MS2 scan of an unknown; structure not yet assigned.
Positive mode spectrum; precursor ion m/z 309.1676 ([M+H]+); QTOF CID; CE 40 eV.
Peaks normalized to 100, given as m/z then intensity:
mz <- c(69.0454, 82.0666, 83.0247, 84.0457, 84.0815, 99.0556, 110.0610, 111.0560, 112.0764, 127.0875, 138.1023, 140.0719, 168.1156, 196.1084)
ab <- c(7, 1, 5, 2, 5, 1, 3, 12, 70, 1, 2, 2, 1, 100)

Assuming [M+H]+, what neutral mass results? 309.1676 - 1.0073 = 308.1603 Da.
Within 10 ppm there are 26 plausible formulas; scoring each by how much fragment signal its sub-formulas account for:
C13H20N6O3 +2.1 ppm, 100%
C8H21ClN10O +4.8 ppm, 99%
C8H18F2N10O -9.7 ppm, 99%
C13H20N6O3 explains m/z 140.0719 as C7H10NO2+, a fragment for which C8H21ClN10O has no subformula.
C13H20N6O3 (+2.1 ppm, RDBE 7) gives the best fit to the product ions.
Assign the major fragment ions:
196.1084 C9H14N3O2+, loss of C4H7N3O
112.0764 C6H10NO+, loss of C7H11N5O2
111.0560 C5H7N2O+, loss of C8H14N4O2
84.0815 C5H10N+, loss of C8H11N5O3
69.0454 C3H5N2+, loss of C10H16N4O3
Annotation: Cc1noc(C2CN(Cc3nc(N(C)C)no3)CC(C)O2)n1, C13H20N6O3
